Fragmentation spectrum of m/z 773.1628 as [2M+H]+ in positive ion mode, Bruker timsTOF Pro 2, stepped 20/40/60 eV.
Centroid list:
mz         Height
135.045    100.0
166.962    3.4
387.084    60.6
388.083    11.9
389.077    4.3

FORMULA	C19H18N2O3S2
FRAGMENTS	166.962 C7H3OS2+; 135.045 C8H7O2+
SMILES	COc1ccccc1C(=O)N1CCN(C(=O)c2cc3sccc3s2)CC1
NAME	1-(2-methoxybenzoyl)-4-{thieno[3,2-b]thiophene-2-carbonyl}piperazine
